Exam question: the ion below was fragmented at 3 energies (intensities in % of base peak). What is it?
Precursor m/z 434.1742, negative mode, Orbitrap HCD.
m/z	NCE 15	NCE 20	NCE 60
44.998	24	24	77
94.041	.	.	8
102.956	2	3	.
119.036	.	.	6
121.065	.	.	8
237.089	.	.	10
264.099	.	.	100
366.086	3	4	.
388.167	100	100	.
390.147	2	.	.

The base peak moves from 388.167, C21H19FN7-, at the lowest energy to 264.099, C13H10N7-, at the highest.
{"adduct": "[M+HCOO]-", "fragments": "388.167 C21H19FN7-, 264.099 C13H10N7-, 237.089 C12H9N6-", "formula": "C21H20FN7", "name": "ilginatinib", "smiles": "CC(Nc1cc(-c2cnn(C)c2)cc(Nc2cnccn2)n1)c1ccc(F)cc1"}
